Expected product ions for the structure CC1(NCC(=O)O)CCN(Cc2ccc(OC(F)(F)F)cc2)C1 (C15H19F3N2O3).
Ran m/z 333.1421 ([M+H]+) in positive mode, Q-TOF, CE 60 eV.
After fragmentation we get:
	68.9949:22 = CF3+
	83.0294:8
	109.0452:65
	127.0359:3 = C7H5F2+
	175.0374:100 = C8H6F3O+
